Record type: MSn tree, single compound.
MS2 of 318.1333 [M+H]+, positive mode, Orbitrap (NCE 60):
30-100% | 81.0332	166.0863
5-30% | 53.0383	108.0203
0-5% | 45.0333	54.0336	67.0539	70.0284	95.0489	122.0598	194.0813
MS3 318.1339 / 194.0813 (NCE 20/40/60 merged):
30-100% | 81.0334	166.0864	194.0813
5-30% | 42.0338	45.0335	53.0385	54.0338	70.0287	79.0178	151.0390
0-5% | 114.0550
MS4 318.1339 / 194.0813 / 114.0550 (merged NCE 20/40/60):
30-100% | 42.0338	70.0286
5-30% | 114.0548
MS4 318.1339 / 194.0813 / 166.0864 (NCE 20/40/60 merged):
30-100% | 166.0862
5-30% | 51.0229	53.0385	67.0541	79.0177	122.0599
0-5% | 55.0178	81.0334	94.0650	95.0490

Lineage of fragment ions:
C17H20NO5+, minus C7H8O2 gives C10H12NO3+, minus C5H4O gives C5H8NO2+
C17H20NO5+, minus C7H8O2 gives C10H12NO3+, minus CO gives C9H12NO2+
formula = C17H19NO5
name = 4-{5-[(2-methoxyphenoxy)methyl]-2-furoyl}morpholine
smiles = O(C)c1ccccc1OCc1ccc(C(=O)N2CCOCC2)o1
